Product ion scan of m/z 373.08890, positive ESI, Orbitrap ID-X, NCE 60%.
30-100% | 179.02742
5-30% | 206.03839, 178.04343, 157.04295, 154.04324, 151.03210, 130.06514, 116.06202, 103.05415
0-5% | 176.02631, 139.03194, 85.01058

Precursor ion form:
[M+H]+
What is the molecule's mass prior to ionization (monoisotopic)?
372.0812
Which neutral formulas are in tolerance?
C12H16ClF3N4O4 (+1.1 ppm), C18H17ClN4OS (+1.2 ppm), C10H13ClN10O4 (+1.7 ppm), C12H21FN2O6S2 (-2.4 ppm), C10H21ClN6O3S2 (+3.0 ppm); 79 CHNOPSFCl formulas within 5 ppm
Determine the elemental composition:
C18H17ClN4OS
Substructure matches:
amide; benzene ring; pyrazole; thiazole; aryl chloride
Output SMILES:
CCc1csc(-n2cc(C(=O)N3CCc4c(Cl)cccc4C3)cn2)n1
